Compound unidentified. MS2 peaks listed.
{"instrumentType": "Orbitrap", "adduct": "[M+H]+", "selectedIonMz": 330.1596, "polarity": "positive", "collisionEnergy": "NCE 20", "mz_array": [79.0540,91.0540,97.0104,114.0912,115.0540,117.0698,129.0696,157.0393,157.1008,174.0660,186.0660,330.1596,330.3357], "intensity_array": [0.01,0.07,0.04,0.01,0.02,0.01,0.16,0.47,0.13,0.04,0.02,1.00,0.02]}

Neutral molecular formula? C21H19N3O
Compute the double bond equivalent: 14
Suggested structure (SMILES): O=C(c1ccc2nccnc2c1)N1CC2(CC(c3ccccc3)C2)C1
